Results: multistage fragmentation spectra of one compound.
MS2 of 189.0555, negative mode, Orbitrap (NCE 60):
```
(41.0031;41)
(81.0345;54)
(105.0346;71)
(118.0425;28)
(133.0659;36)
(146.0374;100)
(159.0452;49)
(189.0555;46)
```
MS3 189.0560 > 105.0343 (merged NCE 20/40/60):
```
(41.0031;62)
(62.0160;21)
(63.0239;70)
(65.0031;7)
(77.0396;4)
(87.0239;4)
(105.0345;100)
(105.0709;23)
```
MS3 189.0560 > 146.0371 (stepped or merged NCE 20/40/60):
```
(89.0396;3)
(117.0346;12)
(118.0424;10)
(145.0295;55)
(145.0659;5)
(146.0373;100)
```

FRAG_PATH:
C11H9O3- -(C2H3O)-> C9H6O2-
Adduct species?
[M-H]-
MolecularFormula:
C11H10O3
Top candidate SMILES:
Cc1cc2c(C)cc(O)cc2c(=O)o1
